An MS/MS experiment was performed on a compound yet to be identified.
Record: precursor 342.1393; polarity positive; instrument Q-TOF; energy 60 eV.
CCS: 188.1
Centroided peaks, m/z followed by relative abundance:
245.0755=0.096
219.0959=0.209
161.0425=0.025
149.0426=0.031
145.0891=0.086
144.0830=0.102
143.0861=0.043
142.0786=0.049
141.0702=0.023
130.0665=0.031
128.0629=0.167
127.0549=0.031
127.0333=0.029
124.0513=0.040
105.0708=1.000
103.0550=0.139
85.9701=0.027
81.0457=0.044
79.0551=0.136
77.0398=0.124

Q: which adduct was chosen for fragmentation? [M+H]+. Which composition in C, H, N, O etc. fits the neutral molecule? C17H19N5OS. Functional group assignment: urea, benzene ring, pyrazole, thiazole. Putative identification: 3-(3-methyl-1H-pyrazol-4-yl)-1-{4-methyl-5-[(4-methylphenyl)methyl]-1,3-thiazol-2-yl}urea. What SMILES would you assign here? Cc1ccc(Cc2sc(NC(=O)Nc3c[nH]nc3C)nc2C)cc1.
